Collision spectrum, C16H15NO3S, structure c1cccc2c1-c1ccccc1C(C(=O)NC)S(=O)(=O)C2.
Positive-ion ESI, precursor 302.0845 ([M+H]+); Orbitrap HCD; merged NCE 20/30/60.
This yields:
46.9948, 7 (CH3S+)
62.0182, 36
165.0696, 14 (C13H9+)
178.0775, 58 (C14H10+)
179.0853, 100 (C14H11+)
237.1146, 11 (C16H15NO+)
238.1225, 13 (C16H16NO+)
302.0831, 57 (C16H16NO3S+)
